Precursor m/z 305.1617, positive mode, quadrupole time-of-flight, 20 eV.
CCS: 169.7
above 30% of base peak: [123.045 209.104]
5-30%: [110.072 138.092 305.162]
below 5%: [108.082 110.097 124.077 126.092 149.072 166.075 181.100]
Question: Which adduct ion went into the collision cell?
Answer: [M+H]+
Question: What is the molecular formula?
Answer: C15H20N4O3
Question: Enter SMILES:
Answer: COC1CN(C(=O)c2oc(C)cc2C)CC1c1cn(C)nn1
Question: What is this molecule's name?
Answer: 4-[(3S,4S)-1-(3,5-dimethylfuran-2-carbonyl)-4-methoxypyrrolidin-3-yl]-1-methyl-1H-1,2,3-triazole
